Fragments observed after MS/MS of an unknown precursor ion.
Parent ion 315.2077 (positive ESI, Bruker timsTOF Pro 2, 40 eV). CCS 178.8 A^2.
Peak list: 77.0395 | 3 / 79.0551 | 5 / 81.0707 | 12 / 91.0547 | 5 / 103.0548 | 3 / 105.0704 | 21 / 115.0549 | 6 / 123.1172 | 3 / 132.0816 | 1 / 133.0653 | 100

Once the [M+H]+ adduct is accounted for, M = 315.2077 - 1.0073 = 314.2004 Da.
Filtering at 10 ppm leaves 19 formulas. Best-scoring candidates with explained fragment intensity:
C19H26N2O2 +3.2 ppm, 98%
C12H23FN8O +8.1 ppm, 96%
C24H26 -9.6 ppm, 35%
Most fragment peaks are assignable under C19H26N2O2, so it is kept (+3.2 ppm, RDBE 8).
Product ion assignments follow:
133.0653 C9H9O+, loss of C10H18N2O
115.0549 C9H7+, loss of C10H20N2O2
105.0704 C8H9+, loss of C11H18N2O2
81.0707 C6H9+, loss of C13H18N2O2
79.0551 C6H7+, loss of C13H20N2O2
These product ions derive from O=C(NCCC1=CCCCCC1)NC1c2ccccc2CC1O, molecular formula C19H26N2O2.
